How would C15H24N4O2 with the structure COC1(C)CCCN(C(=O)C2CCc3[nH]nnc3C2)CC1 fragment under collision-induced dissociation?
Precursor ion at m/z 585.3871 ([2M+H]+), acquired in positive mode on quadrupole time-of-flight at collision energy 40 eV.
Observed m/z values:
over 30%: 261.1717 [C14H21N4O+] / 265.1908 / 293.1987 [C15H25N4O2+]
5 to 30%: 112.1139 [C7H14N+] / 170.1199 / 233.1664
Collision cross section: 244.5
